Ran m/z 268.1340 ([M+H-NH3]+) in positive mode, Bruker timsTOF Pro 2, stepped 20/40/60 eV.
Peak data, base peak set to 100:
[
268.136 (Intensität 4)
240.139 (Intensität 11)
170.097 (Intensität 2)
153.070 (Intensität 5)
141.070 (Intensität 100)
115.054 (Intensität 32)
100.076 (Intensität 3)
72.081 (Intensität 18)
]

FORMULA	C17H20N2O2
NAME	2,2-dimethyl-3-[2-(naphthalen-1-yl)acetamido]propanamide
SMILES	CC(C)(CNC(=O)Cc1cccc2ccccc12)C(N)=O
